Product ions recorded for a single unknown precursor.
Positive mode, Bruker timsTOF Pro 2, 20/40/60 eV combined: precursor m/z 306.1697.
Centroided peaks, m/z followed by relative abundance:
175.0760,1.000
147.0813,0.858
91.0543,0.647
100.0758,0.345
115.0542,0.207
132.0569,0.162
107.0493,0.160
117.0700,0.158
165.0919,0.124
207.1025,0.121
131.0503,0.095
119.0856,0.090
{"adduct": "[M+H]+", "neutral_mass": "305.1627", "precursor_ion": "C17H24NO4+", "fragments": "175.0760 C11H11O2+, 147.0813 C10H11O+, 115.0542 C9H7+, 100.0758 C5H10NO+, 91.0543 C7H7+", "formula": "C17H23NO4", "rdbe": "7", "groups": "ester; amide; methoxy; benzene ring", "smiles": "COC(=O)CC(C)(NC(=O)C1CC1C)c1cccc(OC)c1"}
